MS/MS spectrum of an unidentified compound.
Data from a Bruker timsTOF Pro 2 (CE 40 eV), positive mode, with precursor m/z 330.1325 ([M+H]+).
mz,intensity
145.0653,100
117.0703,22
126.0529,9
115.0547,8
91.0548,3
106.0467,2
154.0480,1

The [M+H]+ assignment implies a neutral mass of 330.1325 - 1.0073 = 329.1252 Da.
Formula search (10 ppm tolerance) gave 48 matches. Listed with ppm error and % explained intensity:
C12H20N5O4P -0.2 ppm, 100%
C14H15F4N5 -3.4 ppm, 100%
C16H18F3NO3 +4.1 ppm, 100%
C14H15N7O3 +4.8 ppm, 100%
No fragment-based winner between C16H18F3NO3 and C14H15F4N5; C16H18F3NO3 is assigned (+4.1 ppm, RDBE 7).
Key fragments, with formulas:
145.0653 C10H9O+, loss of C6H10F3NO2
126.0529 C4H7F3N+, loss of C12H12O3
117.0703 C9H9+, loss of C7H10F3NO3
115.0547 C9H7+, loss of C7H12F3NO3
Each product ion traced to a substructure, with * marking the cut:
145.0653 *C(C)c1cc2ccccc2o1
126.0529 *CCN(*)CC(F)(F)F
The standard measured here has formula C16H18F3NO3 and structure COCCN(CC(F)(F)F)C(=O)C(C)c1cc2ccccc2o1.
